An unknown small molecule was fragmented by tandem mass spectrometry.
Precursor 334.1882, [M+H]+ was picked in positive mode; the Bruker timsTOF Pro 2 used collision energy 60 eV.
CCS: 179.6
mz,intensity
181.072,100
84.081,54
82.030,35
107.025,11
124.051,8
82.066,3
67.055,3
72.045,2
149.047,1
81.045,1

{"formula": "C16H23N5O3", "smiles": "CC(C)C(=O)N1CCC(Nc2c(C#N)c(=O)n(C)c(=O)n2C)CC1"}
